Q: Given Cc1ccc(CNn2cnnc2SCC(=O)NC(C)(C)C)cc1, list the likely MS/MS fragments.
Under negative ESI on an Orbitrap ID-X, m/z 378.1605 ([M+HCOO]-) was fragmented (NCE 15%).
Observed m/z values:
44.9981 71
213.0819 100 C8H13N4OS-
332.1553 53 C16H22N5OS-
